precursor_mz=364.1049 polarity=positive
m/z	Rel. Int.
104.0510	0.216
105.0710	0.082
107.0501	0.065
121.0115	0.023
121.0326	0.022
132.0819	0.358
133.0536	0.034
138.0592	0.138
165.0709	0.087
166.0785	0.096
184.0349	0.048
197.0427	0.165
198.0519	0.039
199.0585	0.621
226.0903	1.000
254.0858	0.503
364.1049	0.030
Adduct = [M+H]+
Formula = C18H21NO3S2
Fragments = 254.0858 C12H16NO3S+; 226.0903 C11H16NO2S+; 199.0585 C13H11S+; 197.0427 C13H9S+; 138.0592 C4H12NO2S+; 133.0536 C8H7NO+; 132.0819 C9H10N+; 104.0510 C7H6N+
Smiles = CCS(=O)(=O)CCNC(=O)C(Sc1ccccc1)c1ccccc1
Instrument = Bruker timsTOF Pro 2
Collision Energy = stepped 20/40/60 eV
Ccs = 182.1
